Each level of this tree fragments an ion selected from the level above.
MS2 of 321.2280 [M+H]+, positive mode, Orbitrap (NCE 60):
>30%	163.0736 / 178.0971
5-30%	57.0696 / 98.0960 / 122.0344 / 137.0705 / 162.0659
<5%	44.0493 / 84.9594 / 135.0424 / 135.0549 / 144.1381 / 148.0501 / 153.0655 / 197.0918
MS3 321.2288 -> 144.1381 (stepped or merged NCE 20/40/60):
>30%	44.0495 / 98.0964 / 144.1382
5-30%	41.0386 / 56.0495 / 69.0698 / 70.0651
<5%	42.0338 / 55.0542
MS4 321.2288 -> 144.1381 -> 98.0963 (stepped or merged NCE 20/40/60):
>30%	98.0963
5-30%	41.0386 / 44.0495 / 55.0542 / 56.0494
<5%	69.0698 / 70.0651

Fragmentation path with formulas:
C17H29N4O2+ -(C9H11N3O)-> C8H18NO+ -(C2H6O)-> C6H12N+
1. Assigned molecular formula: C17H28N4O2
2. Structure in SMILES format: CCOCC1CCCN(C(=O)Nc2cnc(C(C)(C)C)nc2)C1
